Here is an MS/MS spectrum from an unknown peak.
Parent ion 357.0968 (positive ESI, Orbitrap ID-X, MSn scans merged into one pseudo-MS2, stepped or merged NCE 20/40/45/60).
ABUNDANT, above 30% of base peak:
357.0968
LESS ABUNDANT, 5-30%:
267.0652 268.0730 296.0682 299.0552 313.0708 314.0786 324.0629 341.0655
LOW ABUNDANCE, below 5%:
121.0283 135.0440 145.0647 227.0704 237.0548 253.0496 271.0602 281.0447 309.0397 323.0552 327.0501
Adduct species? [M+H]+. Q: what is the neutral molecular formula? C19H16O7. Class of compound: Phenylpropanoids and polyketides > Flavonoids > O-methylated flavonoids. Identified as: 7,9-dimethoxy-6-(4-methoxyphenyl)-[1,3]dioxolo[4,5-g]chromen-8-one. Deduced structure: COc1ccc(-c2oc3cc4c(c(OC)c3c(=O)c2OC)OCO4)cc1.
